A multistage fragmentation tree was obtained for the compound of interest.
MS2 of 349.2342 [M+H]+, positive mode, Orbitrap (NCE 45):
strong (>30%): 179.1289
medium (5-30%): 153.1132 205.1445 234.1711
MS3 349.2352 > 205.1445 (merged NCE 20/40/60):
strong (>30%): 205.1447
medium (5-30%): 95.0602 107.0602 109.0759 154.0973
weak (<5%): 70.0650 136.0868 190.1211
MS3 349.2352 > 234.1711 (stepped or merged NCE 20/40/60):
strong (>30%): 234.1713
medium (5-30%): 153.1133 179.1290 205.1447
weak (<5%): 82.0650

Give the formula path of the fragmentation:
C17H29N6O2+ -(C6H12N2O2)-> C11H17N4+
C17H29N6O2+ -(C5H9NO2)-> C12H20N5+
Empirical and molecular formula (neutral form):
C17H28N6O2
Predicted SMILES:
Cc1cc(N(C)C)nc(N2CCN(CC(=O)N3CCOCC3)CC2)n1
Best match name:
2-{4-[4-(dimethylamino)-6-methylpyrimidin-2-yl]piperazin-1-yl}-1-(morpholin-4-yl)ethan-1-one
